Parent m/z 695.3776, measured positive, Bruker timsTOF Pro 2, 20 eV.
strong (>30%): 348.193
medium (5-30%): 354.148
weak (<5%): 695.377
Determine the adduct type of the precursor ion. [2M+H]+
From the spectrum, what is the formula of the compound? C18H25N3O4
Which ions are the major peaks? 348.193 C18H26N3O4+
